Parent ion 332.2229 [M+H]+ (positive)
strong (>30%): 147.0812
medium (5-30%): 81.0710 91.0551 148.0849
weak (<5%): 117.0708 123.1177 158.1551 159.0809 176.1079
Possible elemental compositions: C13H29N7OS (+0.6 ppm), C20H29NO3 (+2.7 ppm), C18H26FN5 (-4.8 ppm), C17H33NO3S (-7.5 ppm), C15H27F2N5O (-8.3 ppm); 12 CHNOPSFCl formulas within 10 ppm
Which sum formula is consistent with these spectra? C20H29NO3
Annotated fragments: 147.0812 C10H11O+; 91.0551 C7H7+; 81.0710 C6H9+
What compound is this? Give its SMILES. COc1ccc2c(c1)C(C(=O)NCC1CCCOC1C(C)C)CC2
Which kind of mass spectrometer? Bruker timsTOF Pro 2
CE: 40 eV
CCS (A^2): 180.3
